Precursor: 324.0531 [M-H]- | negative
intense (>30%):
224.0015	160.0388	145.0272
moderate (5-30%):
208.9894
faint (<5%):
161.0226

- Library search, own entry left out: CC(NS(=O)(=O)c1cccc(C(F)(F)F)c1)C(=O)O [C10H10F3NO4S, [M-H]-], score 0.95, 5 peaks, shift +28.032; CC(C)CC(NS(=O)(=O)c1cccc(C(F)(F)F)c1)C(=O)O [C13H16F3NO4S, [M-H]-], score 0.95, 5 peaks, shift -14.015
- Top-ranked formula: C12H14F3NO4S
- Structure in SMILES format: CC(C)C(NS(=O)(=O)c1cccc(C(F)(F)F)c1)C(=O)O
- Which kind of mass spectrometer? Bruker timsTOF Pro 2
- Collision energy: 40 eV
- Collision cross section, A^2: 164.5
